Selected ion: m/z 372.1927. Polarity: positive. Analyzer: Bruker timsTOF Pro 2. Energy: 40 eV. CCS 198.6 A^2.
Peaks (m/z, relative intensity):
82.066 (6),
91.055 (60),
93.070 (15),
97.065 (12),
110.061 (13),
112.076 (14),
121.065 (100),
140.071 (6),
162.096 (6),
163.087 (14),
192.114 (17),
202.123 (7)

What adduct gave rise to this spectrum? [M+H]+. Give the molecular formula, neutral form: C20H25N3O4. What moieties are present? amide; methoxy; benzene ring; piperidine. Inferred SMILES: COC1(c2nc(C3CC3)no2)CCN(C(=O)COc2ccccc2C)CC1.
